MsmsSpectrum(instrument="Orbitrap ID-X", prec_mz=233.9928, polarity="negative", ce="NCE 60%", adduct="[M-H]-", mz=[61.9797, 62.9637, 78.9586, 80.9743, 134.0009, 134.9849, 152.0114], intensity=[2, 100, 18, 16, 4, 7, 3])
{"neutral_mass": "235.0011", "formula": "C3H11NO7P2", "class": "Organic phosphonic acids and derivatives / Bisphosphonates", "smiles": "NCCC(O)(P(=O)(O)O)P(=O)(O)O", "name": "Pamidronic acid"}
